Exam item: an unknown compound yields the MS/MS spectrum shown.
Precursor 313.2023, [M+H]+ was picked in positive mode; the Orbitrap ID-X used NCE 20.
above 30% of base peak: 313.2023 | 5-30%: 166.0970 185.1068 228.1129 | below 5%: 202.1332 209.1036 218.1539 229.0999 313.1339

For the [M+H]+ case the neutral comes to 313.2023 - 1.0073 = 312.1950 Da.
Of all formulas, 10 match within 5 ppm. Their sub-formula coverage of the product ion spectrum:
C18H24N4O 0.0 ppm, 89%
C10H26ClFN8 -0.9 ppm, 51%
C8H22F2N10O +1.3 ppm, 44%
C10H28N6O3S +2.1 ppm, 36%
C15H25FN4O2 -3.6 ppm, 51%
Best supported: C18H24N4O, mass error 0.0 ppm, RDBE 9.
Assigned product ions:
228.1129 C13H14N3O+, loss of C5H11N
202.1332 C12H16N3+, loss of C6H9NO
185.1068 C12H13N2+, loss of C6H12N2O
Proposed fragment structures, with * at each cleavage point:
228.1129 *C(=O)NCCc1ccc(-c2ccnn2C)cc1
202.1332 *NCCc1ccc(-c2ccnn2C)cc1
185.1068 *CCc1ccc(-c2ccnn2C)cc1
Output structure Cn1nccc1-c1ccc(CCNC(=O)NC2CCCC2)cc1, formula C18H24N4O.
